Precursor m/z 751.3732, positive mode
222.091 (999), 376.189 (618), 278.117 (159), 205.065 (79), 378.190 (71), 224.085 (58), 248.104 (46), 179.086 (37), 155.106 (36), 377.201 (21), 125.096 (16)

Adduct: [2M+H]+
Formula: C16H29N3O5S
Precursor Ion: C32H59N6O10S2+
Groups: sulfonamide, urea, pyrrolidine
Smiles: CCNS(=O)(=O)C1CCN(C(=O)NC2CCOC3(CCOCC3)C2)C1
Instrument: Bruker timsTOF Pro 2
Collision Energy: 40 eV
Ccs: 271.1
